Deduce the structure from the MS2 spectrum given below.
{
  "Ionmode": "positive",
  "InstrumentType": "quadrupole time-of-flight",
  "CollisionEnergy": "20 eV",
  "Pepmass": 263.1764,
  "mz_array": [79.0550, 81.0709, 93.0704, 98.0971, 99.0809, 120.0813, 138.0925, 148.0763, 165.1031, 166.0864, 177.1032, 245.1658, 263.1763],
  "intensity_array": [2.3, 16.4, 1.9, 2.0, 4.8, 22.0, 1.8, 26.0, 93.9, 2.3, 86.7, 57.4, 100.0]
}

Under [M+H]+, neutral M equals 263.1764 - 1.0073 = 262.1691 Da.
Of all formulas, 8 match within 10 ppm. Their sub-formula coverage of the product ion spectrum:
C15H22N2O2 +3.8 ppm, 94%
C10H23ClN6 +7.1 ppm, 66%
C8H19FN8O +9.7 ppm, 69%
The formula C15H22N2O2 best accounts for the observed fragments, at +3.8 ppm and RDBE 6.
Working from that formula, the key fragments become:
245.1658 C15H21N2O+, loss of water (H2O)
177.1032 C10H13N2O+, loss of C5H10O
165.1031 C9H13N2O+, loss of C6H10O
148.0763 C9H10NO+, loss of C6H13NO
120.0813 C8H10N+, loss of C7H13NO2
Product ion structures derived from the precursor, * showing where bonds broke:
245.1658 *C1CCN(C(=O)c2cccc(C(C)C)n2)C1(C)C
177.1032 *CN(*)C(=O)c1cccc(C(C)C)n1
165.1031 *N(*)C(=O)c1cccc(C(C)C)n1
148.0763 *C(=O)c1cccc(C(C)C)n1
The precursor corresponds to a C15H22N2O2 species with structure CC(C)c1cccc(C(=O)N2CCC(O)C2(C)C)n1.
